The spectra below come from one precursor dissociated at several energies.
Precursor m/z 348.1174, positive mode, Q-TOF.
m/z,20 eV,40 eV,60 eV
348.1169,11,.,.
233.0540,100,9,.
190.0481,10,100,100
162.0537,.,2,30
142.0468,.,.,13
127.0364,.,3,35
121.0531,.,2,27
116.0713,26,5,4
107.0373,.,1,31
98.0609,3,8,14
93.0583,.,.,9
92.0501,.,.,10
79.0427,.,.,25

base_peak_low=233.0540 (C9H8F3N2O2+); base_peak_high=190.0481 (C8H7F3NO+)
Which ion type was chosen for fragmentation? [M+H]+. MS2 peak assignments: 233.0540 C9H8F3N2O2+; 190.0481 C8H7F3NO+; 162.0537 C7H7F3N+; 142.0468 C7H6F2N+; 116.0713 C5H10NO2+; 98.0609 C5H8NO+. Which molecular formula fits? C14H16F3N3O4. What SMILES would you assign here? O=C(O)C1CCN(C(=O)NCc2cccc(OCC(F)(F)F)n2)C1.
